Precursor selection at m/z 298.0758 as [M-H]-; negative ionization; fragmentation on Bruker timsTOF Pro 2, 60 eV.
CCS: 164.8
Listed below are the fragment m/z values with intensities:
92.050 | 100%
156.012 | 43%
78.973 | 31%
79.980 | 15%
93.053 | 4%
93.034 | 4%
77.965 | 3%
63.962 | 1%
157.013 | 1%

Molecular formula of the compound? C13H17NO5S
Assigned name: 4-(benzenesulfonamidomethyl)oxane-4-carboxylic acid
Give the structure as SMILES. O=C(O)C1(CNS(=O)(=O)c2ccccc2)CCOCC1
